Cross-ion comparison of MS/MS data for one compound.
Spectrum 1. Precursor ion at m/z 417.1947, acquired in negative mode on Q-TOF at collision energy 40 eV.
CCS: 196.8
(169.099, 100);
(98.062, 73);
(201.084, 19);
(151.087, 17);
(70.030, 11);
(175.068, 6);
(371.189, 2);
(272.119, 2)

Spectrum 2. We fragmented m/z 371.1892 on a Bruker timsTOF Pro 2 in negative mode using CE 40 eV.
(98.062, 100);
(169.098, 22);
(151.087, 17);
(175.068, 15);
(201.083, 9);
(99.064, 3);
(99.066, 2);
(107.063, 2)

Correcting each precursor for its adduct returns 372.1965 from 417.1947 as [M+HCOO]-, 372.1965 from 371.1892 as [M-H]-.
- What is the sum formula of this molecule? C20H25FN4O2
- MS2 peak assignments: from the [M+HCOO]- precursor, 201.084 C12H10FN2-, 169.099 C8H13N2O2-, 151.087 C8H11N2O-, 98.062 C5H8NO-, 70.030 C3H4NO-
- Tentative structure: Cc1c(C(C)NC(=O)CCNC(=O)C2CC2C)cnn1-c1ccc(F)cc1
